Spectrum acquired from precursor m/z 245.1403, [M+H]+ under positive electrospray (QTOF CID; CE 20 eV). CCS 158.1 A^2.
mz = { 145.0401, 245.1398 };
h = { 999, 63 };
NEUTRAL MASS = 244.1324
CANDIDATE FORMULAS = C13H16N4O (+2.5 ppm), C13H24S2 (+4.4 ppm), C8H16F4N4 (+7.8 ppm), C12H20O5 (+8.0 ppm); 9 CHNOPSFCl formulas within 10 ppm
FORMULA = C13H16N4O
PRECURSOR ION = C13H17N4O+
GROUPS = amide, secondary amine, benzene ring, piperazine, pyrazole
SMILES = CC1CNCCN1C(=O)c1ccc2[nH]ncc2c1
NAME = 5-(2-methylpiperazine-1-carbonyl)-1H-indazole
